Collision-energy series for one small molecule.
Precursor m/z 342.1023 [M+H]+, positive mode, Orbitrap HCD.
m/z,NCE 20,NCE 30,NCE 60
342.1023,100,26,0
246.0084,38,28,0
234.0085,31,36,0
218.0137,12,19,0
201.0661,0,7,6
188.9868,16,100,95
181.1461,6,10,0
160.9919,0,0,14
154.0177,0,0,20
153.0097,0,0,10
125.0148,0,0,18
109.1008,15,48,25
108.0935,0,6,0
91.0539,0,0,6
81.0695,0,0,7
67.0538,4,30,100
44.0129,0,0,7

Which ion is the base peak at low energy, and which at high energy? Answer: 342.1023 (C17H22Cl2NO2+) and 67.0538 (C5H7+), respectively.
What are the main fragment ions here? 246.0084 C10H10Cl2NO2+; 234.0085 C9H10Cl2NO2+; 218.0137 C9H10Cl2NO+; 188.9868 C8H7Cl2O+; 160.9919 C7H7Cl2+; 125.0148 C7H6Cl+; 109.1008 C8H13+; 67.0538 C5H7+
Elemental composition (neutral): C17H21Cl2NO2
Please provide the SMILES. CC(Oc1ccc(Cl)cc1Cl)C(=O)NCCC1=CCCCC1
